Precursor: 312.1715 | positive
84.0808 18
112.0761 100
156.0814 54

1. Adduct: [M+H]+
2. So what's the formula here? C18H21N3O2
3. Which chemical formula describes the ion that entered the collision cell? C18H22N3O2+
4. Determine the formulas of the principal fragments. 156.0814 C11H10N+, 112.0761 C6H10NO+, 84.0808 C5H10N+
5. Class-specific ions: 84.0808 = tetrahydropyridinium (piperidine type)
6. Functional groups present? amide; lactam; benzene ring; pyridine
7. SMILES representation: CN1C(=O)CCCC1C(=O)NCCc1cccc2cccnc12
8. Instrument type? Bruker timsTOF Pro 2
9. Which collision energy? 40 eV
10. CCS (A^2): 176.3
